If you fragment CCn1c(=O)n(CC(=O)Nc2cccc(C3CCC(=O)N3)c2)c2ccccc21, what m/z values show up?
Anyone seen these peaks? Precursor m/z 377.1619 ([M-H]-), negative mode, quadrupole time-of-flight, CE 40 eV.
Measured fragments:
(82.031,8)
(117.046,11)
(118.031,4)
(133.041,37)
(145.041,13)
(161.073,100)
(173.035,15)
(173.070,7)
(173.073,2)
(175.088,34)
(201.067,55)
(377.161,8)
Collision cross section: 200.6
